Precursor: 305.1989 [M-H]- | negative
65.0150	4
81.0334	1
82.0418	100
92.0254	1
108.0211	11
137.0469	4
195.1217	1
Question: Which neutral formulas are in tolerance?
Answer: C16H26N4O2 (+2.0 ppm), C14H31N2O3P (-3.4 ppm), C9H23FN10O (+7.0 ppm), C13H30N4O2S (-9.0 ppm), C14H25F3N4 (+9.9 ppm); 12 CHNOPSFCl formulas within 10 ppm
Question: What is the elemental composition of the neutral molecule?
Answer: C16H26N4O2
Question: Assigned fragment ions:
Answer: 137.0469 C5H5N4O-; 108.0211 C4H2N3O-; 82.0418 C3H4N3-; 65.0150 C3HN2-
Question: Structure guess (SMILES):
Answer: C(C)(C)CC(NC(=O)C1CCCCC1)C(=O)Nc1cc[nH]n1
Question: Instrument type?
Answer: Bruker timsTOF Pro 2
Question: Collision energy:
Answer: 60 eV
Question: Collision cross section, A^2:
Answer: 182.2
